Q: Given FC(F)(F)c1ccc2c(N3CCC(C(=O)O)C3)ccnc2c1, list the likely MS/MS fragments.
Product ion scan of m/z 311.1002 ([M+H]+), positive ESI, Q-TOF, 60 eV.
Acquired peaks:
129.0577 | 11; 151.0360 | 6; 156.0691 | 33; 178.0470 | 21; 197.0449 | 45; 198.0531 | 44; 211.0610 | 11; 212.0659 | 9; 213.0649 | 9; 224.0562 | 54; 225.0640 | 100; 237.0640 | 12
